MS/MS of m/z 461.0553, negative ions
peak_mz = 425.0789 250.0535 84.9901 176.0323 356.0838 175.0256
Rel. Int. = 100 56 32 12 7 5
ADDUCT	[M+Cl]-
CANDIDATE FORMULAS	C19H17F3N2O4S (-0.5 ppm), C23H20FO3PS (+1.0 ppm), C25H12F6 (+3.7 ppm); 153 CHNOPSFCl formulas within 5 ppm
FORMULA	C19H17F3N2O4S
SMILES	O=C1CCc2cc(S(=O)(=O)Nc3ccc(OC(F)(F)F)cc3)cc3c2N1CCC3
INSTRUMENT	Orbitrap ID-X
COLLISION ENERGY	stepped or merged NCE 15/20/60
